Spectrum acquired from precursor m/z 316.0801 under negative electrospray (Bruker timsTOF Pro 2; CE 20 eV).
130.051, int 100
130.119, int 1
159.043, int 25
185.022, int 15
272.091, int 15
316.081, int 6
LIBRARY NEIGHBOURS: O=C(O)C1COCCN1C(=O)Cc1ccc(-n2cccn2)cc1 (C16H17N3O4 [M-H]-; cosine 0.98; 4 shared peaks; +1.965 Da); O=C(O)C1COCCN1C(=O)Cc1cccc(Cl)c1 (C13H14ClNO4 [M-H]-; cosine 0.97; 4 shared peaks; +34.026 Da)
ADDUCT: [M-H]-
CANDIDATE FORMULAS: C14H14F3NO4 (-0.4 ppm), C10H16FN7S2 (-6.0 ppm), C12H13F6NO2 (+7.3 ppm), C7H17F2N7OS2 (-9.6 ppm), C10H18F3N3OS2 (+9.6 ppm); 57 CHNOPSFCl formulas within 10 ppm
FORMULA: C14H14F3NO4
FRAGMENTS: 272.091 C13H13F3NO2-; 185.022 C9H4F3O-; 159.043 C8H6F3-; 130.051 C5H8NO3-
RDBE: 7
SMILES: O=C(O)C1COCCN1C(=O)Cc1ccc(C(F)(F)F)cc1
NAME: 4-{2-[4-(trifluoromethyl)phenyl]acetyl}morpholine-3-carboxylic acid
